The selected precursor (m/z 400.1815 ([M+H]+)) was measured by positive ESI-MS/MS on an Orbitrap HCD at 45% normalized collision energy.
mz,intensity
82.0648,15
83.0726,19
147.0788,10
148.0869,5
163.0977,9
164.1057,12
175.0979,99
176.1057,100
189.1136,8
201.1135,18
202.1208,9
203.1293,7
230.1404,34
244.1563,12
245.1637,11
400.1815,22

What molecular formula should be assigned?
C20H25N5O2S
Structure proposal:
Cc1cc(N2CCC(N(C)S(=O)(=O)Cc3ccccc3)C2)n2nc(C)cc2n1
